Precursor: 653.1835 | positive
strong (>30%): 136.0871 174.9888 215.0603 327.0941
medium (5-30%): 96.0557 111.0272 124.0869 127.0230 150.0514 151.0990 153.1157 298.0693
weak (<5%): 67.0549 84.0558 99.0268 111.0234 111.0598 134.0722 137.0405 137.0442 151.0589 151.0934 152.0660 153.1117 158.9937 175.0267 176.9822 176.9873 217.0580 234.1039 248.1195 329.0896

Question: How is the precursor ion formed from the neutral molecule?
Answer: [2M+H]+
Question: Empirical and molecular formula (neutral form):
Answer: C13H18N4O2S2
Question: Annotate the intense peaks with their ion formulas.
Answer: 174.9888 C6H7O2S2+, 153.1117 C7H13N4+, 151.0990 C7H11N4+, 136.0871 C7H10N3+, 124.0869 C6H10N3+, 111.0272 C6H7S+, 96.0557 C4H6N3+, 84.0558 C3H6N3+
Question: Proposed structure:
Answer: Cc1cc(S(=O)(=O)NCc2nnc(C)n2C2CC2)sc1C
Question: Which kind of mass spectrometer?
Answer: Bruker timsTOF Pro 2
Question: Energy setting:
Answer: 60 eV
Question: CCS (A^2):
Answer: 249.4
